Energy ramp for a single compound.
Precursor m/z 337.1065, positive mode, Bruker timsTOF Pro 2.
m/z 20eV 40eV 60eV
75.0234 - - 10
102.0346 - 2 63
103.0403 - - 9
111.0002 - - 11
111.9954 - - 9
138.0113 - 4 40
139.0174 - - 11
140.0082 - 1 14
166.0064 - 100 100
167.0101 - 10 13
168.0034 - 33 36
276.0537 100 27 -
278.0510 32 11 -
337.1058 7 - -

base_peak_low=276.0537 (C13H11ClN3O2+); base_peak_high=166.0064 (C8H5ClNO+)
{"adduct": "[M+H]+", "fragments": "276.0537 C13H11ClN3O2+, 166.0064 C8H5ClNO+, 138.0113 C7H5ClN+, 111.0002 C6H4Cl+, 102.0346 C7H4N+", "formula": "C15H17ClN4O3", "smiles": "O=C(NCCO)c1ccc(NCc2noc(C3CC3)n2)cc1Cl"}
